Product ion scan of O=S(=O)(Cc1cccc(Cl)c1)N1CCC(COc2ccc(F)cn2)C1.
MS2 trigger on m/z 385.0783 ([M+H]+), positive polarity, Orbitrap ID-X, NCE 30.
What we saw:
82.0650 / 12 [C5H8N+]
84.0807 / 9 [C5H10N+]
112.0215 / 14 [C5H6NS+]
125.0152 / 100 [C7H6Cl+]
130.0321 / 33 [C5H8NOS+]
206.0733 / 10
208.0889 / 32
272.0510 / 7 [C12H15ClNO2S+]
